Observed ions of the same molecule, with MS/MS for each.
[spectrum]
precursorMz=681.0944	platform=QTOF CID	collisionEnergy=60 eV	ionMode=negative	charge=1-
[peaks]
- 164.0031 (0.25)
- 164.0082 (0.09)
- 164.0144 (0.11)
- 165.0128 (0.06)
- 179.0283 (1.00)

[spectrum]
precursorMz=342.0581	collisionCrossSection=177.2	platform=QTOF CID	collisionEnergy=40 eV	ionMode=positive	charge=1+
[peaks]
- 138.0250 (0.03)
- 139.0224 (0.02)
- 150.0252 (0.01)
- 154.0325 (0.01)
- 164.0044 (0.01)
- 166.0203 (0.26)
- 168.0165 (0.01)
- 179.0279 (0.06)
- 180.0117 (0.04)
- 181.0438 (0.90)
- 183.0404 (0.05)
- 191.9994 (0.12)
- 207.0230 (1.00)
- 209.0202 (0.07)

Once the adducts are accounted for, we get 341.0508 from 681.0944 as [2M-H]-, 341.0508 from 342.0581 as [M+H]+.
Formula	C13H15N3O4S2
Fragments	from the [2M-H]- precursor, 179.0283 C8H7N2OS-, 165.0128 C7H5N2OS-
Smiles	COc1ccc2nc(NC(=O)NC3CCS(=O)(=O)C3)sc2c1
